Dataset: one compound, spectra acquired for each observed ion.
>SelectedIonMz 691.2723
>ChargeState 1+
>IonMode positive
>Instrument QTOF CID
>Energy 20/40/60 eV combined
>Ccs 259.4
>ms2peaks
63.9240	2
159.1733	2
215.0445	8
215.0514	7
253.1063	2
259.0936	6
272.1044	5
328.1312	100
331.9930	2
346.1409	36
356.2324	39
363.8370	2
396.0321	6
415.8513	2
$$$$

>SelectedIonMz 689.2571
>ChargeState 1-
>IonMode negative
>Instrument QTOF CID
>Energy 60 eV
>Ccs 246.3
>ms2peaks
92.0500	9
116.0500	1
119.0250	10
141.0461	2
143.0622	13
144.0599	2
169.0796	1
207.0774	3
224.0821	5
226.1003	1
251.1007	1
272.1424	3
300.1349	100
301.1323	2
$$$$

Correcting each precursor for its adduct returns 345.1325 from 691.2723 as [2M+H]+; 345.1322 from 689.2571 as [2M-H]-.
formula	C17H19N3O5
fragments	from the [2M-H]- precursor, 300.1349 C16H18N3O3-, 272.1424 C15H18N3O2-, 224.0821 C13H10N3O-, 207.0774 C10H11N2O3-, 143.0622 C9H7N2-
smiles	COCC1CN(C(=O)c2cc(C(=O)O)nn2-c2ccccc2)CCO1
